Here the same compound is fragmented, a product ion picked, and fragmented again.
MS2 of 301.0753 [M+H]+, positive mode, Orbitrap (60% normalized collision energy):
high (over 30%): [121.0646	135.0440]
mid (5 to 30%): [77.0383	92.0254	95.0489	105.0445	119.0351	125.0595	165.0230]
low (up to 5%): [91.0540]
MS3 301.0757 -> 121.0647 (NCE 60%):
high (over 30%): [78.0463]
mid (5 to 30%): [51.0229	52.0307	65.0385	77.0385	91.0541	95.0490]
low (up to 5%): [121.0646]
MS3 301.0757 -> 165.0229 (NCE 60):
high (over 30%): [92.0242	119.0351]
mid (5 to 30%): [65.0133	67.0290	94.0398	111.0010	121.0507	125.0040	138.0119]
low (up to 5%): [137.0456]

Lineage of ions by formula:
C14H13N4O2S+ -(C6H4N4OS)-> C8H9O+
C14H13N4O2S+ -(C8H8O2)-> C6H5N4S+
1. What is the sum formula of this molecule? C14H12N4O2S
2. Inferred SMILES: COc1ccc(C(=O)CSc2ncnc3nc[nH]c23)cc1
